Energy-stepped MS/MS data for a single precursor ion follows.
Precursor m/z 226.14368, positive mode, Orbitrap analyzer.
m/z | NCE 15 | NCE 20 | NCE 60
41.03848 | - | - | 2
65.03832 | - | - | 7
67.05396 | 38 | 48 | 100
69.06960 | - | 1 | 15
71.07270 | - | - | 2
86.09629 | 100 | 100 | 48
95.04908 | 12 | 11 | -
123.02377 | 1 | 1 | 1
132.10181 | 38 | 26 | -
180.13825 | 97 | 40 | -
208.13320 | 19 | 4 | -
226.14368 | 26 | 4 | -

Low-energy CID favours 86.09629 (C5H12N+), whereas high-energy CID favours 67.05396 (C5H7+).
{"adduct": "[M+H]+", "fragments": "208.13320 C12H18NO2+, 180.13825 C11H18NO+, 132.10181 C6H14NO2+, 95.04908 C6H7O+, 86.09629 C5H12N+, 69.06960 C5H9+, 67.05396 C5H7+", "formula": "C12H19NO3", "smiles": "CC(C)(C)C(NC(=O)C1CC=CC1)C(=O)O", "name": "2-(Cyclopent-3-ene-1-carboxamido)-3,3-dimethylbutanoic acid"}
